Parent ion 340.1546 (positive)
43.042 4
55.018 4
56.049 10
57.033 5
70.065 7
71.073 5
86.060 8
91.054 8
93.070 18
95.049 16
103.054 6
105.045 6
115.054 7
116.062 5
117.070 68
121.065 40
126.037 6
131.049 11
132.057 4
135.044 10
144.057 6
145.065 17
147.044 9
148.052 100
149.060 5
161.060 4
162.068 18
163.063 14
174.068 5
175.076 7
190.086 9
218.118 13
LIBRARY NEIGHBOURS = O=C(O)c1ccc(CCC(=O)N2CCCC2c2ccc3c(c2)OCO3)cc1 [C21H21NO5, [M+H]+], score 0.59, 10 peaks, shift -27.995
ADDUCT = [M+H]+
FORMULA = C20H21NO4
PRECURSOR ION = C20H22NO4+
RDBE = 11
GROUPS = amide; benzene ring; pyrrolidine
SMILES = CC(Oc1ccccc1)C(=O)N1CCC(c2ccc3c(c2)OCO3)C1
INSTRUMENT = Orbitrap ID-X
COLLISION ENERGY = 60% (normalized)
